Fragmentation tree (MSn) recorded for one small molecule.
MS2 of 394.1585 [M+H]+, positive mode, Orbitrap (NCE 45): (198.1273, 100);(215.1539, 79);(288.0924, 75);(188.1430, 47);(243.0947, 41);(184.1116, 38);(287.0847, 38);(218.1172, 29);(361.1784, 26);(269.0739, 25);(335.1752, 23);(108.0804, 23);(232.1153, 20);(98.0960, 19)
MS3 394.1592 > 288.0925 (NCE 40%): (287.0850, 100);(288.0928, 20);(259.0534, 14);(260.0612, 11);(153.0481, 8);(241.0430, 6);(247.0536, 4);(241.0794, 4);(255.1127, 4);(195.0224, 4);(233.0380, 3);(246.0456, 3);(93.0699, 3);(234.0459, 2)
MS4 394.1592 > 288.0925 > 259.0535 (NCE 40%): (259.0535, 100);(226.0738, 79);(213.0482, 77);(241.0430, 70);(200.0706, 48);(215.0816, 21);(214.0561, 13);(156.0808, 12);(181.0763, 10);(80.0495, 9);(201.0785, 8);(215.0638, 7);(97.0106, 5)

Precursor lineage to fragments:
C22H24N3O2S+ -(C7H8N)-> C15H16N2O2S+ -(C2H5)-> C13H11N2O2S+
Candidate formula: C22H23N3O2S. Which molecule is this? 3-{4-[(3-methylphenyl)imino]-2-thioxo-1,3-diazaspiro[4.5]dec-1-yl}benzoic acid. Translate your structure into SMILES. O=C(O)c1cccc(N2C(=S)N=C(Nc3cccc(C)c3)C23CCCCC3)c1.
